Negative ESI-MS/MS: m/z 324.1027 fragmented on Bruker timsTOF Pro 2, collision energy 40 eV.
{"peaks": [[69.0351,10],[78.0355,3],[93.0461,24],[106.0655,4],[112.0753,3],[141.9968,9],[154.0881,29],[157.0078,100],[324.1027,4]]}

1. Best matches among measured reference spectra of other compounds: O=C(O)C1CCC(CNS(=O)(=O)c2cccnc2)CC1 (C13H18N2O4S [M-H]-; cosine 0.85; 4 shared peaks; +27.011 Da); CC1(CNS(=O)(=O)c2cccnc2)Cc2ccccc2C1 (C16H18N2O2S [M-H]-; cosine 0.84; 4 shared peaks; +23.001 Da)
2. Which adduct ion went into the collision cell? [M-H]-
3. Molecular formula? C14H19N3O4S
4. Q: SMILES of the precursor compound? O=C(CCNS(=O)(=O)c1cccnc1)N1CCOCC12CC2
5. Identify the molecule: N-(3-{7-oxa-4-azaspiro[2.5]octan-4-yl}-3-oxopropyl)pyridine-3-sulfonamide
